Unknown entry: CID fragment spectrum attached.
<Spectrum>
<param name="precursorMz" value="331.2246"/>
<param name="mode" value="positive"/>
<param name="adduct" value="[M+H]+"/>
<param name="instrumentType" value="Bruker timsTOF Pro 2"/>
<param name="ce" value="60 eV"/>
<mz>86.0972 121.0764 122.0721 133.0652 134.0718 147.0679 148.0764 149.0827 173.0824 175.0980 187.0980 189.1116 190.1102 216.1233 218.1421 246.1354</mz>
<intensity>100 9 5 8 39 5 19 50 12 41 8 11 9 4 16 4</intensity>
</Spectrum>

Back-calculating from [M+H]+, 331.2246 - 1.0073 yields a neutral mass of 330.2173 Da.
10 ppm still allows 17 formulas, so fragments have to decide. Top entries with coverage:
C17H26N6O +1.6 ppm, 97%
C16H30N2O5 +5.6 ppm, 69%
C17H31FN2OS +9.7 ppm, 65%
C17H26N6O is favoured by the fragmentation data (+1.6 ppm; RDBE 8).
Which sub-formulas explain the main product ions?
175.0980 C9H11N4+, loss of C8H16N2O
149.0827 C7H9N4+, loss of C10H18N2O
148.0764 C9H10NO+, loss of C8H17N5
134.0718 C7H8N3+, loss of C10H19N3O
86.0972 C5H12N+, loss of C12H15N5O
Parts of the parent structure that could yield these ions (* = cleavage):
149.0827 *Nc1ccc2nc(C)cn2n1
134.0718 *c1ccc2nc(C)cn2n1
86.0972 *CN(C)C(C)C
Answer: 2-[methyl(propan-2-yl)amino]-1-[3-({2-methylimidazo[1,2-b]pyridazin-6-yl}amino)pyrrolidin-1-yl]ethan-1-one; C17H26N6O; Cc1cn2nc(NC3CCN(C(=O)CN(C)C(C)C)C3)ccc2n1
